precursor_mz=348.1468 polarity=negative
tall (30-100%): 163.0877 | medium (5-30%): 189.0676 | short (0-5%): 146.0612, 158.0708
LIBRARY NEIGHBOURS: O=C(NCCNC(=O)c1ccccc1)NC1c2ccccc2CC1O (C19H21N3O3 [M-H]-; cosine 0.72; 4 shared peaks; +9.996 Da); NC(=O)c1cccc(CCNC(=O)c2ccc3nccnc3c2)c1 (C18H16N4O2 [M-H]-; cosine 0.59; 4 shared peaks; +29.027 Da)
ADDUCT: [M-H]-
FORMULA: C19H19N5O2
SMILES: O=C(CCNC(=O)Nc1ccn(-c2ccccc2)n1)Nc1ccccc1
INSTRUMENT: Bruker timsTOF Pro 2
COLLISION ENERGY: 20 eV
CCS: 185.7
